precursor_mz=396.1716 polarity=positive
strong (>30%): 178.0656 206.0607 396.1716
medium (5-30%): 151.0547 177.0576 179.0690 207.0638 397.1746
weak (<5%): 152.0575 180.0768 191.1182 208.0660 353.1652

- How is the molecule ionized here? [M+H]+
- Formula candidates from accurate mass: C19H27Cl2N5 (-0.1 ppm), C25H21N3O2 (+2.4 ppm), C12H23ClF5N7 (+5.0 ppm), C15H25N9S2 (-7.9 ppm); 101 CHNOPSFCl formulas within 10 ppm
- State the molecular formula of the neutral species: C25H21N3O2
- Fragment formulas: 206.0607 C14H8NO+, 178.0656 C13H8N+, 151.0547 C12H7+
- What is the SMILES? Cc1cc(NC(=O)c2ccccc2-c2ccccc2C#N)ccc1N1CCCC1=O
- Instrument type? Bruker timsTOF Pro 2
- Energy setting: 20/40/60 eV combined
- CCS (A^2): 187.6
